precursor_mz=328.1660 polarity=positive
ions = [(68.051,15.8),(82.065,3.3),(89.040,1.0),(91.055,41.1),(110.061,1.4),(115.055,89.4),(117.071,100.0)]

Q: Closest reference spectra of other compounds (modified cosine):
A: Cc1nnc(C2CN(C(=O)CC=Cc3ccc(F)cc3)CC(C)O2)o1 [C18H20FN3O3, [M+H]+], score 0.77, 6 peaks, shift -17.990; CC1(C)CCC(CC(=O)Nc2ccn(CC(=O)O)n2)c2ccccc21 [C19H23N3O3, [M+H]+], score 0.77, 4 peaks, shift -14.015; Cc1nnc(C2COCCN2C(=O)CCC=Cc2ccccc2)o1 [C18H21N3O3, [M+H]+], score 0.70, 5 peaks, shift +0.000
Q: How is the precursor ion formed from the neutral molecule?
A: [M+H]+
Q: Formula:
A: C18H21N3O3
Q: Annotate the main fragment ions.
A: 117.071 C9H9+; 115.055 C9H7+; 91.055 C7H7+
Q: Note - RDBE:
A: 10
Q: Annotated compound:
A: N'-(2,3-dihydro-1H-inden-1-yl)-N-[(3,5-dimethyl-1,2-oxazol-4-yl)methyl]-N-methylethanediamide
Q: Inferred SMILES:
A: Cc1noc(C)c1CN(C)C(=O)C(=O)NC1CCc2ccccc21
Q: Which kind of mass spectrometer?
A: Bruker timsTOF Pro 2
Q: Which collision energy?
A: 60 eV
Q: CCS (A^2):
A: 173.6
